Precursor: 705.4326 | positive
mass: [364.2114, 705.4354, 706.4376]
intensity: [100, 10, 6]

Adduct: [2M+Na]+
Formula: C19H27N5O
Fragments: 364.2114 C19H27N5NaO+
Instrument: Bruker timsTOF Pro 2
Collision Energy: 20 eV
Ccs: 279.5
